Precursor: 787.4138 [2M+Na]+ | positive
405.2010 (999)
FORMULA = C20H26N6O2
FRAGMENTS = 405.2010 C20H26N6NaO2+
INSTRUMENT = Bruker timsTOF Pro 2
COLLISION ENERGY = stepped 20/40/60 eV
CCS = 278.1
